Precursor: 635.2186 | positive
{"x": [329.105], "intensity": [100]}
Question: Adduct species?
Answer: [2M+Na]+
Question: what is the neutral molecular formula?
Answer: C14H18N4O2S
Question: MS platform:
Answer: Bruker timsTOF Pro 2
Question: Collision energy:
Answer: 20 eV
Question: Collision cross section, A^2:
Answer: 227.8
